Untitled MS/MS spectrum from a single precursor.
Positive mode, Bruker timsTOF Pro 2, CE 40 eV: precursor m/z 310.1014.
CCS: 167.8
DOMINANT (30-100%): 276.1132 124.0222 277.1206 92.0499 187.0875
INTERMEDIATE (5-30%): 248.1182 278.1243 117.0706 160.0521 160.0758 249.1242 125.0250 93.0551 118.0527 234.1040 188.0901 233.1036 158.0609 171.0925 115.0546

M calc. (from [M+H]+): 310.1014 - 1.0073 = 309.0941 Da
Mass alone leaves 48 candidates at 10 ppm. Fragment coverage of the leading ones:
C17H15N3OS +1.7 ppm, 92%
C14H16FN3O2S -1.9 ppm, 92%
C15H20NO2PS -3.6 ppm, 89%
C11H17F2N3O3S -5.6 ppm, 91%
Candidate C17H15N3OS preferred (+1.7 ppm, RDBE 12); candidates such as C14H16FN3O2S achieve the same coverage only with more heteroatom kinds.
Fragment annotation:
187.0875 C11H11N2O+, loss of C6H5NS
124.0222 C6H6NS+, loss of C11H10N2O
92.0499 C6H6N+, loss of C11H10N2OS
The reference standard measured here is 5-methyl-6-phenyl-2-{[(pyridin-2-yl)methyl]sulfanyl}-1,4-dihydropyrimidin-4-one, C17H15N3OS, Cc1c(-c2ccccc2)[nH]c(SCc2ccccn2)nc1=O.
